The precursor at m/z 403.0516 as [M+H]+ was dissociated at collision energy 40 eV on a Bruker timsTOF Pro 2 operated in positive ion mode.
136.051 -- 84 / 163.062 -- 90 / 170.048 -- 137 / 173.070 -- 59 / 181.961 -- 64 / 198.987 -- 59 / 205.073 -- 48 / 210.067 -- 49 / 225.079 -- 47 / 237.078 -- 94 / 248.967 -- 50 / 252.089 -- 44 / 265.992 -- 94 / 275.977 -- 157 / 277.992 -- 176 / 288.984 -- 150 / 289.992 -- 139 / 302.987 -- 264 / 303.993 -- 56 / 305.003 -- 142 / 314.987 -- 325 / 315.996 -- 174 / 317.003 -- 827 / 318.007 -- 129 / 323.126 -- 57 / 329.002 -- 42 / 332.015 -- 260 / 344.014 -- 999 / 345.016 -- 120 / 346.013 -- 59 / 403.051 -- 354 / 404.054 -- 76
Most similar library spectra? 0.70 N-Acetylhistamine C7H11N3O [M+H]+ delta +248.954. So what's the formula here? C16H15BrN6O2. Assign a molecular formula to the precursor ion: C16H16BrN6O2+. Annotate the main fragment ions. 344.014 C14H11BrN5O+; 332.015 C13H11BrN5O+; 323.126 C16H15N6O2+; 314.987 C13H8BrN4O+; 265.992 C10H9BrN3O+; 237.078 C13H9N4O+; 173.070 C10H9N2O+; 136.051 C6H6N3O+. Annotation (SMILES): CNC(=O)Cn1cc(Nc2cc(Oc3ccccc3Br)ncn2)cn1.
